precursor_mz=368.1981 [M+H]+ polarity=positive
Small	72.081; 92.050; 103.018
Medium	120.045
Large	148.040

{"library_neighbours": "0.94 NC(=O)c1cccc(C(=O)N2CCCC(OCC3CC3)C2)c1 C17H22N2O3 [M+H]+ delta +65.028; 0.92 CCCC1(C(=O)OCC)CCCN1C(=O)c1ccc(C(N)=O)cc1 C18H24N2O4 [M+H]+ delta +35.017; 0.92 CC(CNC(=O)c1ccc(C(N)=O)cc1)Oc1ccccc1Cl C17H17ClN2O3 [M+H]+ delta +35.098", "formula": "C21H25N3O3", "fragments": "148.040 C8H6NO2+, 120.045 C7H6NO+, 92.050 C6H6N+, 72.081 C4H10N+", "groups": "amide, methoxy, tertiary amine, benzene ring, pyrrolidine", "smiles": "COc1cccc(C(CNC(=O)c2cccc(C(N)=O)c2)N2CCCC2)c1", "instrument": "Bruker timsTOF Pro 2", "collision_energy": "40 eV", "ccs": "193.4"}
